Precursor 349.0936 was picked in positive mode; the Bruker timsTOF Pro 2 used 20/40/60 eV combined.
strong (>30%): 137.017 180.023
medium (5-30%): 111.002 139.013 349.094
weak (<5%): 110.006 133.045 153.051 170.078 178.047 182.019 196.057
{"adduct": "[M+H]+", "neutral_mass": "348.0856", "formula": "C16H14F2N4OS", "rdbe": "11", "groups": "urea, benzene ring, imidazole, thiazole, aryl fluoride", "smiles": "O=C(NCc1cn2ccsc2n1)N1CCc2c(F)ccc(F)c2C1", "name": "5,8-difluoro-N-({imidazo[2,1-b][1,3]thiazol-6-yl}methyl)-1,2,3,4-tetrahydroisoquinoline-2-carboxamide"}
